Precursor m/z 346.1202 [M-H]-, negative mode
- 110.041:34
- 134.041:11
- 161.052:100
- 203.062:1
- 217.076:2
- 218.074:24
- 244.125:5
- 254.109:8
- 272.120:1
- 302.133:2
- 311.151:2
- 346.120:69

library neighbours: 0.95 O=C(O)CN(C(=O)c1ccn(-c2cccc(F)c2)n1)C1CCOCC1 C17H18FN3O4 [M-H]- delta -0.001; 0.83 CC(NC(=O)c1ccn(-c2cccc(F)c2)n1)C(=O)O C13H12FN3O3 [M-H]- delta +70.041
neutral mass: 347.1281
formula: C17H18FN3O4
rdbe: 10
smiles: N(CC(=O)O)(C(=O)c1ccn(-c2ccc(F)cc2)n1)C1CCOCC1
instrument: Bruker timsTOF Pro 2
collision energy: 20/40/60 eV combined
ccs: 195.1
